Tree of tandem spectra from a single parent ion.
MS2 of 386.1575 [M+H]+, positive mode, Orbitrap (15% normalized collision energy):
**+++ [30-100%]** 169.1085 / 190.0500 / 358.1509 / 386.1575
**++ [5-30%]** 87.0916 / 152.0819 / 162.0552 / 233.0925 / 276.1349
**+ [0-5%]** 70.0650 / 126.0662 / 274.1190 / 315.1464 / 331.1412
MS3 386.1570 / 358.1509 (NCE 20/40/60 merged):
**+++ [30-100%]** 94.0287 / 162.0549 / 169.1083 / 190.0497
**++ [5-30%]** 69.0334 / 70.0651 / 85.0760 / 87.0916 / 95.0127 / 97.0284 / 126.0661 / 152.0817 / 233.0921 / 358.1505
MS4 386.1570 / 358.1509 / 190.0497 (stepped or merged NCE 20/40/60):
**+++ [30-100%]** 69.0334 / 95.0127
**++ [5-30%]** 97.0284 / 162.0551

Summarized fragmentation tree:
C17H20N7O4+, minus N2 gives C17H20N5O4+, minus C7H12N4O gives C10H8NO3+
What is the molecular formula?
C17H19N7O4
Structure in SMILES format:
c1ccc(-c2nc(CC(=O)N3CCN(C(=O)Cn4cnnn4)CC3)c(C)o2)o1
